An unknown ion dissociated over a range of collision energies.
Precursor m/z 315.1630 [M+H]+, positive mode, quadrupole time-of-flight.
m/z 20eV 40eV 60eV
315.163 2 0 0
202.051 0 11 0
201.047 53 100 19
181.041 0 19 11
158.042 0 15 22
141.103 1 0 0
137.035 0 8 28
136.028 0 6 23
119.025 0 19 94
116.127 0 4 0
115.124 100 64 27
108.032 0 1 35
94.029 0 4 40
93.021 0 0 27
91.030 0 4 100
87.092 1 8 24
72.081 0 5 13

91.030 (C5H3N2+) becomes the base peak at high energy, while 115.124 (C6H15N2+) holds that role at low energy.
1. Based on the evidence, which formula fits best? C14H20F2N4O2
2. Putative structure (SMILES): C1CCN(C(=O)Nc2cccc(OCC(F)F)n2)CCN1C
